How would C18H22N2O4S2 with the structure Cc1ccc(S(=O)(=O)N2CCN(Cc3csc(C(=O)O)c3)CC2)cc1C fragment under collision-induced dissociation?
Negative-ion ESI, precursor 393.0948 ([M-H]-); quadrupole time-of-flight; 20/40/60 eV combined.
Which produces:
104.064	9
168.025	37
349.106	100
393.096	5
